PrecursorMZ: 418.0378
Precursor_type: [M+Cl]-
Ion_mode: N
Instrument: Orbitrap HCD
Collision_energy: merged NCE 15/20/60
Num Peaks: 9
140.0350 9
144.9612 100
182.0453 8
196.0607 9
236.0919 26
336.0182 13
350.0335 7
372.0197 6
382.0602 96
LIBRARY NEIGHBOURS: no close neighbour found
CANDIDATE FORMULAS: C17H13N5O4S (-1.1 ppm), C18H19Cl2NO4 (-1.9 ppm), C19H14ClN3O4 (+2.9 ppm), C11H15ClF5N3O4 (+3.3 ppm), C13H6F5N9 (+4.6 ppm); 82 CHNOPSFCl formulas within 5 ppm
FORMULA: C18H19Cl2NO4
CLASS: Hydropyridines
NAME: felodipine
SMILES: CCOC(=O)C1=C(C)NC(C)=C(C(=O)OC)C1c1cccc(Cl)c1Cl
